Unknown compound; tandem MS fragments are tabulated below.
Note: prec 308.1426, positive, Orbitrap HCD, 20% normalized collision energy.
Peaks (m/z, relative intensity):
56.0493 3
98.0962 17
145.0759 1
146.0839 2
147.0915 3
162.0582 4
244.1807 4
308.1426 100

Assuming [M+H]+, what neutral mass results? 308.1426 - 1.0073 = 307.1353 Da.
Q: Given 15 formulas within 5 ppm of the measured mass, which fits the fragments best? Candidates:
C15H21N3O2S -0.4 ppm, 100%
C13H15F2N7 -1.2 ppm, 89%
C12H22FN3O3S -4.1 ppm, 72%
C8H18FN9OS +4.6 ppm, 77%
C10H16F3N7O -4.9 ppm, 85%
Fragment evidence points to C15H21N3O2S; deviation -0.4 ppm, 7 rings plus double bonds.
So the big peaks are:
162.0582 C6H12NO2S+, loss of C9H10N2
98.0962 C6H12N+, loss of C9H10N2O2S
56.0493 C3H6N+, loss of C12H16N2O2S
Matched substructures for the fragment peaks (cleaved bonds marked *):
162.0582 *S(=O)(=O)N1CCC(C)CC1
98.0962 *N1CCC(C)CC1
Formula C15H21N3O2S - structure Cc1cc2ncn(S(=O)(=O)N3CCC(C)CC3)c2cc1C.
